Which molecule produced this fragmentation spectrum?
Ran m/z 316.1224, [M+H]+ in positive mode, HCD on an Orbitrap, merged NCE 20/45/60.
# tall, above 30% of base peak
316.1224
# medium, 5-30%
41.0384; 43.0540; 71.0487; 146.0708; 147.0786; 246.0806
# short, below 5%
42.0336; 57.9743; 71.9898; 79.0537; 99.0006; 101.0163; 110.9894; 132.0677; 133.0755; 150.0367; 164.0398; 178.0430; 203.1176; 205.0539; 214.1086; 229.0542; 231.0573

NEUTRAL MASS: 315.1154
FORMULA: C15H17N5OS
RDBE: 10
GROUPS: amide, benzene ring
SMILES: Cc1cc(-c2nn3c(C)nnc3s2)ccc1NC(=O)C(C)C
